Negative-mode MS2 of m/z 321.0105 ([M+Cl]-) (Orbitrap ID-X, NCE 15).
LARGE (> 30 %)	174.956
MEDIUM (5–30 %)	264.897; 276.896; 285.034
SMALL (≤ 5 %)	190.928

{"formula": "C14H10N2O3S", "rdbe": "11"}
